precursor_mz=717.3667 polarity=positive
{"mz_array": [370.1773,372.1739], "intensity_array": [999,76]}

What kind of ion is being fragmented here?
[2M+Na]+
Which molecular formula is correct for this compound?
C15H29N3O4S
Which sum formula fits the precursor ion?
C30H58N6NaO8S2+
Determine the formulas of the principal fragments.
370.1773 C15H29N3NaO4S+
Instrument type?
Bruker timsTOF Pro 2
Energy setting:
20/40/60 eV combined
Collision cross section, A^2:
262.0
